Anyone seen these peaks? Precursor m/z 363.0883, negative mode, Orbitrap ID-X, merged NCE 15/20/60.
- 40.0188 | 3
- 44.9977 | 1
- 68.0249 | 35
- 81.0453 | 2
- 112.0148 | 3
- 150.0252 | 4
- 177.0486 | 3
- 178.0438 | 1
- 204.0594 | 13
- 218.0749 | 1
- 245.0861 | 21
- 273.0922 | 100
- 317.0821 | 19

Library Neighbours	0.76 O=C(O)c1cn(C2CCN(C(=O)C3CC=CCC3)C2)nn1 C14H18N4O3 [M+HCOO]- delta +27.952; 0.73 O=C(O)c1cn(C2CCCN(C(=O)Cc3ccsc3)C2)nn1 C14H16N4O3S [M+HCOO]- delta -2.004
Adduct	[M+HCOO]-
Formula	C13H14N6O2S
Precursor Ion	C14H15N6O4S-
Fragments	317.0821 C13H13N6O2S-; 273.0922 C12H13N6S-; 204.0594 C10H10N3S-; 150.0252 C7H6N2S-; 112.0148 C3H2N3O2-; 68.0249 C2H2N3-
Smiles	CCc1cc2c(NCCn3cc(C(=O)O)nn3)ncnc2s1
